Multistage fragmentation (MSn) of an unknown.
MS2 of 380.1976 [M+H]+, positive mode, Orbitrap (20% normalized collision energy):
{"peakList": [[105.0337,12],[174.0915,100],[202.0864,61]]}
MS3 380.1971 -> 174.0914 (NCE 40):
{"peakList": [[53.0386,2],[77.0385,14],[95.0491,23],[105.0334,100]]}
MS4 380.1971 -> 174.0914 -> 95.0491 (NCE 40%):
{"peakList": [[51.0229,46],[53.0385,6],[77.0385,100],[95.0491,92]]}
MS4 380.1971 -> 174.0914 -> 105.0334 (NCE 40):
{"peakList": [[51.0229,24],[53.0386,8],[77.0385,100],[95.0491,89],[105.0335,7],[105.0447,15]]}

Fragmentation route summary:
C22H26N3O3+ -(C11H14N2O2)-> C11H12NO+ -(C4H7N)-> C7H5O+
What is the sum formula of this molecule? C22H25N3O3. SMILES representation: O=C(c1ccccc1)N1CCCC1C(=O)Nc1ccc(CC(=O)N(C)C)cc1.
